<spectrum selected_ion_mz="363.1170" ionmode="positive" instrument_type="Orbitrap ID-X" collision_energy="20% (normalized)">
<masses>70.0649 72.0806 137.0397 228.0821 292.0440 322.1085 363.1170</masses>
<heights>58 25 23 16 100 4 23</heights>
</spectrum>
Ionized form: [M+H]+
What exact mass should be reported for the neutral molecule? 362.1100
What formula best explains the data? C18H19FN2O3S
Structural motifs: amide; sulfonamide; benzene ring; pyrrolidine; aryl fluoride
Structure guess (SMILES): Cc1cc(C(=O)Nc2ccc(S(=O)(=O)N3CCCC3)cc2)ccc1F
